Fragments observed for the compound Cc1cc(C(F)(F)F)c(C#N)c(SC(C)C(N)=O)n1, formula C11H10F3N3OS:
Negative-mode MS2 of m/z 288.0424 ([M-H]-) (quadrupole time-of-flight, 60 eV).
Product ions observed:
68.9960   0.04 | 88.0194   0.07 | 89.0143   0.05 | 98.0033   0.14 | 105.9763   0.06 | 118.0094   0.08 | 143.0051   0.29 | 158.0227   0.06 | 159.0178   0.05 | 163.0122   0.45 | 168.9803   0.08 | 174.9774   0.13 | 183.0177   1.00 | 188.9858   0.07 | 194.9844   0.17 | 214.9906   0.16
